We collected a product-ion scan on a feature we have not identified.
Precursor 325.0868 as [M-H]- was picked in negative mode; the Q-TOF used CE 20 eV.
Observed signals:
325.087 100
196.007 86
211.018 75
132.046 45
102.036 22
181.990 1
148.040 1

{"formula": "C14H18N2O5S", "smiles": "COc1cc(C#N)ccc1S(=O)(=O)NC(CC(C)C)C(=O)O"}
